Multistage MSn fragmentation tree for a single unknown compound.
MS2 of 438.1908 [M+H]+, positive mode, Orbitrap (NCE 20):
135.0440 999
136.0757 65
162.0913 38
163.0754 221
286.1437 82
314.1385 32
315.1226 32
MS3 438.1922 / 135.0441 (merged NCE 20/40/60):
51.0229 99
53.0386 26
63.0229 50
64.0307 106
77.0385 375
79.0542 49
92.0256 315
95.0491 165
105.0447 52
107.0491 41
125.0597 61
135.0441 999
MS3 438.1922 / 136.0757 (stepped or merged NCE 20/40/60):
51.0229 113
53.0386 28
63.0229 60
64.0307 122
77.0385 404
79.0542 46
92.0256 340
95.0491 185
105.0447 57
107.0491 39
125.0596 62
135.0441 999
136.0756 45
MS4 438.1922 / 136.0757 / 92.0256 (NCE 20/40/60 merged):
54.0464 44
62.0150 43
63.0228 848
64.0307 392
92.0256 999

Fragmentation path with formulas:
C25H28NO6+, minus C17H21NO4 gives C8H7O2+
C25H28NO6+, minus C17H18O5 gives C8H10NO+, minus C2H6N gives C6H4O+
1. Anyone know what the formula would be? C25H27NO6
2. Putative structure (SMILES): COc1ccc(OCC(O)CN(C(=O)c2ccc(OC)cc2)c2ccc(OC)cc2)cc1
